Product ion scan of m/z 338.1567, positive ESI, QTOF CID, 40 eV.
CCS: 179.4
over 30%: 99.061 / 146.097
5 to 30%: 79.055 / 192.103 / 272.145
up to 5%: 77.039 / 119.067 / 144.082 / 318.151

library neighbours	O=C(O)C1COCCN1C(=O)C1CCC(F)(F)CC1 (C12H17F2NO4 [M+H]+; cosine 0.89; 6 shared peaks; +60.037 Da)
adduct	[M+H]+
formula	C18H21F2NO3
fragments	318.151 C18H21FNO3+; 272.145 C17H19FNO+; 99.061 C6H8F+; 79.055 C6H7+
smiles	O=C(C1CCC(F)(F)CC1)N1CCC(C(=O)O)(c2ccccc2)C1
name	1-(4,4-difluorocyclohexanecarbonyl)-3-phenylpyrrolidine-3-carboxylic acid
